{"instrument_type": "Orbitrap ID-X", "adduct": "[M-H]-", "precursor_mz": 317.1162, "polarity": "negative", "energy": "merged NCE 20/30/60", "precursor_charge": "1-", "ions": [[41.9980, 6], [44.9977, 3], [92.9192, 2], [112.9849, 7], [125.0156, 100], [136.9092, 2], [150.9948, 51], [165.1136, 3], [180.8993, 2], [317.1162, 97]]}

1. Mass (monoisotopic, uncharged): 318.1247
2. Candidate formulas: C11H19ClF4N4 (+0.1 ppm), C16H27ClS2 (-2.5 ppm), C12H24ClFO6 (-3.4 ppm), C16H19ClN4O (-4.0 ppm); 32 CHNOPSFCl formulas within 5 ppm
3. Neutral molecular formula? C16H19ClN4O
4. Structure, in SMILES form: CCn1nc(C)c(C=NNC(=O)Cc2ccc(Cl)cc2)c1C
